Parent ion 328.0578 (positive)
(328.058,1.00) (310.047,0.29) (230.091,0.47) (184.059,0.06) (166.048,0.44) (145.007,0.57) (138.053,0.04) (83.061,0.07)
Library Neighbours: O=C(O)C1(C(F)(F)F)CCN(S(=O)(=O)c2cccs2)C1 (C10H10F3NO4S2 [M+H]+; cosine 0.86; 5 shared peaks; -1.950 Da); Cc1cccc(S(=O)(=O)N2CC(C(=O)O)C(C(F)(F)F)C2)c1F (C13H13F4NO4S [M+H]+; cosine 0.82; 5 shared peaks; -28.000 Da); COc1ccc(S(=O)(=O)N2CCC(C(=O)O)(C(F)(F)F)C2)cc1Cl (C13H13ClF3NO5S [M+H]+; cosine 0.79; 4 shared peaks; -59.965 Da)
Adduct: [M+H]+
Formula: C10H12F3N3O4S
Precursor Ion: C10H13F3N3O4S+
Fragments: 310.047 C10H11F3N3O3S+; 166.048 C6H7F3NO+; 138.053 C5H7F3N+; 83.061 C4H7N2+
Groups: carboxylic acid, sulfonamide, pyrrolidine, pyrazole, trifluoromethyl
Smiles: FC(F)(F)C1CN(S(=O)(=O)c2cn[nH]c2C)CC1C(=O)O
Instrument: Bruker timsTOF Pro 2
Collision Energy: 20 eV
Ccs: 167.7
